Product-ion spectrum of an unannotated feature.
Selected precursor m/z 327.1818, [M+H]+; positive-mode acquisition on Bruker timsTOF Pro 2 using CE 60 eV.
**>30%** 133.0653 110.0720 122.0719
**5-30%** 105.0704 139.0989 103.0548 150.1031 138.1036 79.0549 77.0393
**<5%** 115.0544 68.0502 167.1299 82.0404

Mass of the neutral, [M+H]+ basis: 327.1818 - 1.0073 = 326.1745 Da
Of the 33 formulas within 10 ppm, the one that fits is C18H22N4O2 (+0.8 ppm, RDBE 10).
Annotated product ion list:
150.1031 C8H12N3+, loss of C10H11NO2
139.0989 C6H11N4+, loss of C12H12O2
138.1036 C7H12N3+, loss of C11H11NO2
133.0653 C9H9O+, loss of C9H14N4O
122.0719 C6H8N3+, loss of C12H15NO2
110.0720 C5H8N3+, loss of C13H15NO2
105.0704 C8H9+, loss of C10H14N4O2
103.0548 C8H7+, loss of C10H16N4O2
79.0549 C6H7+, loss of C12H16N4O2
Result: N-[(5-cyclobutyl-4-methyl-4H-1,2,4-triazol-3-yl)methyl]-2-(2,3-dihydro-1-benzofuran-5-yl)acetamide | C18H22N4O2 | Cn1c(CNC(=O)Cc2ccc3c(c2)CCO3)nnc1C1CCC1
